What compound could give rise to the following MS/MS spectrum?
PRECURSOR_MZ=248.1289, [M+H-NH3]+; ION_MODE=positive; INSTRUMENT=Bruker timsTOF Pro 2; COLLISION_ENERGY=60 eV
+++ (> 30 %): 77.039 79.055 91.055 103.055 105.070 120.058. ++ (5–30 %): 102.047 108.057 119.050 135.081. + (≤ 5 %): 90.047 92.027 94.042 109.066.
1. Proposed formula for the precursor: C14H18NO3+
2. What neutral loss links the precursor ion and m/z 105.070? C6H9NO3
3. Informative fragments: 91.055 = benzyl/tropylium, 77.039 = phenyl
4. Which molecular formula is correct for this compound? C14H20N2O3
5. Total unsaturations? 6
6. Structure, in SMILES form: C(C)(C(=O)N(CC)CC(N)=O)c1ccc(OC)cc1
